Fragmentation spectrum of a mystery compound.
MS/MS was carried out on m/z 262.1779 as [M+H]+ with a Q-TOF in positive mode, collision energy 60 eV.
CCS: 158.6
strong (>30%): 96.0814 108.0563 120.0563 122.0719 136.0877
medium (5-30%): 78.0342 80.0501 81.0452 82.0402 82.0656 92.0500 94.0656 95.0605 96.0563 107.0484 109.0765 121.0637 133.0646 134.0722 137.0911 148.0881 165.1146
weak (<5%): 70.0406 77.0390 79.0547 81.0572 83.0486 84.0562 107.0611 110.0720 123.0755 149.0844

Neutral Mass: 261.1702
Precursor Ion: C12H20N7+
Fragments: 136.0877 C7H10N3+, 122.0719 C6H8N3+, 108.0563 C5H6N3+
Formula: C12H19N7
Rdbe: 7
Groups: tertiary amine, piperidine
Smiles: CCn1ncnc1CN1CCCCC1c1nc[nH]n1
